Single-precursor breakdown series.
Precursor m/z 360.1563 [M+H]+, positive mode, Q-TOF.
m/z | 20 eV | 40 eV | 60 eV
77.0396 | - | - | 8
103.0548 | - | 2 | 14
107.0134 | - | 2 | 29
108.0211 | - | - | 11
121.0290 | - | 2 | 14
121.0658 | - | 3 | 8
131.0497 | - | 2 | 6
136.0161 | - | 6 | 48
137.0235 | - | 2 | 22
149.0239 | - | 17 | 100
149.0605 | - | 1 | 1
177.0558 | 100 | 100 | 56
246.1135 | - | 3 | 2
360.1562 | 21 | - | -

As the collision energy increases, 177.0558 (C10H9O3+) gives way to 149.0239 (C8H5O3+) as the dominant ion.
fragments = 177.0558 C10H9O3+; 149.0239 C8H5O3+; 137.0235 C7H5O3+; 121.0290 C7H5O2+; 107.0134 C6H3O2+; 103.0548 C8H7+
formula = C18H21N3O5
smiles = C1OCC(NC(=O)c2cccc3c2OCCCO3)C1Oc1cnn(C)c1
